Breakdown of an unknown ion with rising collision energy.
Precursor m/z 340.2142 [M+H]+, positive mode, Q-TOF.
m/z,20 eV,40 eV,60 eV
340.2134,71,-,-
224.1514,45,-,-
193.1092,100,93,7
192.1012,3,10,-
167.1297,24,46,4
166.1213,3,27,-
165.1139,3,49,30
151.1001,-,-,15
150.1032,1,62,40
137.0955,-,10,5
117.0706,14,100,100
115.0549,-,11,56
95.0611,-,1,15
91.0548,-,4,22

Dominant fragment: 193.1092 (C9H13N4O+) at low energy, 117.0706 (C9H9+) at high energy.
Annotate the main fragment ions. 224.1514 C10H18N5O+; 193.1092 C9H13N4O+; 167.1297 C8H15N4+; 165.1139 C8H13N4+; 151.1001 C7H11N4+; 150.1032 C8H12N3+; 117.0706 C9H9+; 115.0549 C9H7+. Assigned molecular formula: C19H25N5O. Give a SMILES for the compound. Cc1cc(CNC(=O)N(C)C2CCc3ccccc32)nc(N(C)C)n1.
